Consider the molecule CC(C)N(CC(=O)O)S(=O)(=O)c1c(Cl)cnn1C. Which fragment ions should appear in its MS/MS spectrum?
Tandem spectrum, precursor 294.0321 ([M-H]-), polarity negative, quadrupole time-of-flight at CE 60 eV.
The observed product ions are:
```text
(72.9724 | 85)
(87.9960 | 100)
(115.0069 | 17) = C4H4ClN2-
```
CCS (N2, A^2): 156.8
